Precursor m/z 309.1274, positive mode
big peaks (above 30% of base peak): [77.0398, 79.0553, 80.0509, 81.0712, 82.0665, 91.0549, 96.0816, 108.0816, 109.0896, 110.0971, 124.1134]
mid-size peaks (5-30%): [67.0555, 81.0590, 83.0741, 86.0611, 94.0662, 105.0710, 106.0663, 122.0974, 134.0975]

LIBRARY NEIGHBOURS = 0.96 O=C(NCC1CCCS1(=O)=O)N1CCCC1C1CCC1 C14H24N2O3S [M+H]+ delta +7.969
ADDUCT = [M+H]+
NEUTRAL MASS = 308.1195
FORMULA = C15H20N2O3S
PRECURSOR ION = C15H21N2O3S+
SMILES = COC(=O)c1csc(NC(=O)N2CCCC2C2CCC2)c1
INSTRUMENT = Bruker timsTOF Pro 2
COLLISION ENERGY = 60 eV
CCS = 176.7
